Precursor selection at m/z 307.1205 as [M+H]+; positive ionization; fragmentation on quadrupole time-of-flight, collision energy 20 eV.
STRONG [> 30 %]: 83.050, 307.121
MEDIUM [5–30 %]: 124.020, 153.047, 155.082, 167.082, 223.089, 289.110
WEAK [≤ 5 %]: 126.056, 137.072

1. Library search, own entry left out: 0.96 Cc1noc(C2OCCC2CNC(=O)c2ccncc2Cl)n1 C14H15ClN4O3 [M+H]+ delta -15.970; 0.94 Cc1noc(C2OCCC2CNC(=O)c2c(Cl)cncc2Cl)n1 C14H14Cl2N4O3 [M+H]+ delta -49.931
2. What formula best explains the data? C14H15FN4O3
3. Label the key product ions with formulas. 289.110 C14H14FN4O2+; 223.089 C11H12FN2O2+; 153.047 C7H6FN2O+; 124.020 C6H3FNO+; 83.050 C5H7O+
4. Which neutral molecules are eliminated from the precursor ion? H2O (water) to 289.110
5. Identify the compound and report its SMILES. n1c(C)noc1C1OCCC1CNC(=O)c1ccncc1F
